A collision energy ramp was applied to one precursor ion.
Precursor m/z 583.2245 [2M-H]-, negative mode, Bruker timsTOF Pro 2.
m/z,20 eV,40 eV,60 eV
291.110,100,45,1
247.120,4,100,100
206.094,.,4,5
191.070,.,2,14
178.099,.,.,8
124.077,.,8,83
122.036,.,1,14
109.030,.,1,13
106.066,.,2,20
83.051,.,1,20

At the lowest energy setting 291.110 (C13H15N4O4-) is the base peak; at the highest, 247.120 (C12H15N4O2-) is.
{"fragments": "291.110 C13H15N4O4-, 247.120 C12H15N4O2-, 124.077 C7H10NO-, 122.036 C5H4N3O-, 106.066 C7H8N-", "formula": "C13H16N4O4", "smiles": "Cc1noc(C)c1C(C)C(=O)Nc1cnn(CC(=O)O)c1"}
